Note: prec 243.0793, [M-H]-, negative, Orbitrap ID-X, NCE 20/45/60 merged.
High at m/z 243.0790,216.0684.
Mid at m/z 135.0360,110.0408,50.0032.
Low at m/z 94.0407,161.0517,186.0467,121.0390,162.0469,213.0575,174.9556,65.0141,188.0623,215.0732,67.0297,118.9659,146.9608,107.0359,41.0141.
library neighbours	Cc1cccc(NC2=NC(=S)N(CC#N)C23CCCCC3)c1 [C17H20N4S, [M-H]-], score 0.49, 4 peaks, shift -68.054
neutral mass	244.0873
formula	C11H9FN6
smiles	Nc1ncnc2n[nH]c(Nc3ccc(F)cc3)c12
